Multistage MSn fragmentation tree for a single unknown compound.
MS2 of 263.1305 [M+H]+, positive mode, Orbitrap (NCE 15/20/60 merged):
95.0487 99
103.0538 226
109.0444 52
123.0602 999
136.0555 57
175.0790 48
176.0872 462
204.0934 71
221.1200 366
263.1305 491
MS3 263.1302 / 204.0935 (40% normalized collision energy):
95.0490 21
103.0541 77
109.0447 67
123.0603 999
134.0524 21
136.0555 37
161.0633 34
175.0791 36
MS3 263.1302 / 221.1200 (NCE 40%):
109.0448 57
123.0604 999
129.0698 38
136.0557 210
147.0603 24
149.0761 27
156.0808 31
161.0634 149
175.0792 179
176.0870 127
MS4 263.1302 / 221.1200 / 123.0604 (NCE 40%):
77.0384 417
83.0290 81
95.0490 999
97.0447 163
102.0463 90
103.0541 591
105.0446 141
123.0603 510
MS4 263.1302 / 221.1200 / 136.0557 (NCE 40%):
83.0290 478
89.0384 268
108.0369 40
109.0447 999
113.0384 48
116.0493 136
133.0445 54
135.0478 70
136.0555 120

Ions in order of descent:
C13H16FN4O+, minus C2H5NO gives C11H11FN3+
C13H16FN4O+, minus C2H2O gives C11H14FN4+, minus C3H6N4 gives C8H8F+
- Which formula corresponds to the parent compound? C13H15FN4O
- Which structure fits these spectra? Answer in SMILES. CC(=O)NCc1cn(Cc2cc(C)ccc2F)nn1
